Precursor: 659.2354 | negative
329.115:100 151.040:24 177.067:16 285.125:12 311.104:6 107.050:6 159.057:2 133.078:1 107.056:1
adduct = [2M-H]-
neutral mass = 330.1216
formula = C17H18N2O5
fragments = 329.115 C17H17N2O5-; 311.104 C17H15N2O4-; 285.125 C16H17N2O3-; 177.067 C9H9N2O2-; 151.040 C8H7O3-; 107.050 C7H7O-
rdbe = 10
smiles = O=C(O)C1CC=CCC1C(=O)Nc1ccc(N2CCOC2=O)cc1
instrument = Bruker timsTOF Pro 2
collision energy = stepped 20/40/60 eV
ccs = 245.7
